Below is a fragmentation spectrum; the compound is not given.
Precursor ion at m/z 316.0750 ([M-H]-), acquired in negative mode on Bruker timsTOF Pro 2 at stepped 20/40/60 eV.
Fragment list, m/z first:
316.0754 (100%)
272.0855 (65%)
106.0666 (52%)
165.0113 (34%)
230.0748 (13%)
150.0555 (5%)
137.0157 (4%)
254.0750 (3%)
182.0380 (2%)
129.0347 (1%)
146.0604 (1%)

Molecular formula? C17H16ClNO3
Top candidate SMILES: Cc1ccc(C(=O)O)cc1NC(=O)CCc1cccc(Cl)c1
